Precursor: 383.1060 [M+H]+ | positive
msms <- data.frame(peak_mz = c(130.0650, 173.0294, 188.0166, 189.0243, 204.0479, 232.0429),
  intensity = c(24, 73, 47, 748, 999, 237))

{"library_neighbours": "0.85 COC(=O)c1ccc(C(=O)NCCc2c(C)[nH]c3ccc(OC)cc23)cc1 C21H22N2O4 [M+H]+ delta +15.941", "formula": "C20H18N2O4S", "fragments": "232.0429 C12H10NO2S+; 204.0479 C11H10NOS+; 189.0243 C10H7NOS+", "groups": "amide; methoxy; thioether; benzene ring; pyridine", "smiles": "COc1cccc2c(SCC(=O)Nc3ccc4c(c3)OCCO4)nccc12", "instrument": "Orbitrap ID-X", "collision_energy": "NCE 60"}
